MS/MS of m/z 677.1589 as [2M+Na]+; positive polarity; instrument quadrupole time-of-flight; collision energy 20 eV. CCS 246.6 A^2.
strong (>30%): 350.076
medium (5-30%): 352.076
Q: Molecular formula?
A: C14H15F2N3O2S
Q: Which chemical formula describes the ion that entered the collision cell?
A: C28H30F4N6NaO4S2+
Q: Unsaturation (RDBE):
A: 8
